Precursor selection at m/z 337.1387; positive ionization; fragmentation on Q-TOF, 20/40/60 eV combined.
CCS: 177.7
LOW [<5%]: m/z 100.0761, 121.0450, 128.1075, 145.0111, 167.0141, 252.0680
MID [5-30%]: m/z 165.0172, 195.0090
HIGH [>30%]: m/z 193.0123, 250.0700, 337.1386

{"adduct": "[M+H]+", "neutral_mass": "336.1308", "precursor_ion": "C17H22FN2O2S+", "neutral_losses": "C4H9NO (morpholine) to 250.0700", "formula": "C17H21FN2O2S", "rdbe": "8", "smiles": "Cc1c(C(=O)NCCCN2CCOCC2)sc2cccc(F)c12"}
